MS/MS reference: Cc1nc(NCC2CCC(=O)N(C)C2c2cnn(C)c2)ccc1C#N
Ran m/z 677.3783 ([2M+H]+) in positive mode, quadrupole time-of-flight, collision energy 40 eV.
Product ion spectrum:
207.134 195
206.129 220 C11H16N3O+
194.128 999 C10H16N3O+
136.077 105
130.066 109 C9H8N+
